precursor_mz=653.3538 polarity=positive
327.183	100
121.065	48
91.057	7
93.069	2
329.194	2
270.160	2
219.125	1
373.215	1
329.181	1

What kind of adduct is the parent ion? [2M+H]+. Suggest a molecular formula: C18H22N4O2. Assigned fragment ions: 327.183 C18H23N4O2+; 121.065 C8H9O+. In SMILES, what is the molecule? COc1ccccc1CN(C)C(=O)c1ccc(N2CCCC2)nn1. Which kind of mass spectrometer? Bruker timsTOF Pro 2. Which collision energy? stepped 20/40/60 eV. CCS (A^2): 245.7.
